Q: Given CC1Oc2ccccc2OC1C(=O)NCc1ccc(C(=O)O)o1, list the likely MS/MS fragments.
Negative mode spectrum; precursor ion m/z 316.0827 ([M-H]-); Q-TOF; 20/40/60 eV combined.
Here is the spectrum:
96.0462 78
108.0223 100
109.0298 57
148.0408 4
149.0610 32
164.0692 3
188.0714 4
192.0667 100
272.0934 15
316.0870 7
